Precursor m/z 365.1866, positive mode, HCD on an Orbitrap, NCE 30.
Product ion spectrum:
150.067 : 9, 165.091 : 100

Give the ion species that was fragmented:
[M+H]+
Formula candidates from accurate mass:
C22H24N2O3 (+1.7 ppm), C11H27ClF2N6O3 (-2.2 ppm), C19H28ClF3O (+3.4 ppm); 31 CHNOPSFCl formulas within 5 ppm
What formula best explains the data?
C22H24N2O3
Identify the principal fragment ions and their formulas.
165.091 C10H13O2+, 150.067 C9H10O2+
m/z 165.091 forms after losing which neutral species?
C12H12N2O
Give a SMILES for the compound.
COc1ccc(CCn2c(C)nc(=O)c(-c3ccccc3)c2C)cc1OC
